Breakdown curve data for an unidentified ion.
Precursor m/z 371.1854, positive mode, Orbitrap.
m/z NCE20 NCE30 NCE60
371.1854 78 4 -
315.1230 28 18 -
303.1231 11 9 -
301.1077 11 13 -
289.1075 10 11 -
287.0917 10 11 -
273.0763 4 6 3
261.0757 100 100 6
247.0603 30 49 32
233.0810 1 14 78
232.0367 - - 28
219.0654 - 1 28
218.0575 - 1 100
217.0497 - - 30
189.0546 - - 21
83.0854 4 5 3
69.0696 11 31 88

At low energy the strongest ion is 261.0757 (C14H13O5+), but at high energy 218.0575 (C12H10O4+) outgrows it.
ADDUCT	[M+H]+
FRAGMENTS	315.1230 C18H19O5+; 303.1231 C17H19O5+; 301.1077 C17H17O5+; 289.1075 C16H17O5+; 287.0917 C16H15O5+; 261.0757 C14H13O5+; 247.0603 C13H11O5+; 233.0810 C13H13O4+
FORMULA	C22H26O5
CLASS	Naphthofurans
NAME	Furaquinocin C
SMILES	COC1=C(C)C(=O)c2c(cc(O)c3c2OC(C)C3(C)CCC=C(C)C)C1=O
